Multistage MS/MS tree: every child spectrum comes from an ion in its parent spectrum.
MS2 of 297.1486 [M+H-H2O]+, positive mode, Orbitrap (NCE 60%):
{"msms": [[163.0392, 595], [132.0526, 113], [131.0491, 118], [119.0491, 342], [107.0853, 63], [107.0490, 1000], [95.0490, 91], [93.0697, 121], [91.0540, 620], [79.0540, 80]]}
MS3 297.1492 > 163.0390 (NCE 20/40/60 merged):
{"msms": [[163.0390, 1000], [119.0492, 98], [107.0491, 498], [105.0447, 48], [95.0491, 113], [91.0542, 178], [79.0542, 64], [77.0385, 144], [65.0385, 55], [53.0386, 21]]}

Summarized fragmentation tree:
C19H21O3+ -(C10H14)-> C9H7O3+
formula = C19H22O4
class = Prenol lipids / Terpene lactones
np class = Shikimates and Phenylpropanoids; Coumarins
smiles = CC(C)=CC(O)CC(C)=CCOc1ccc2ccc(=O)oc2c1
name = Anisocoumarin h
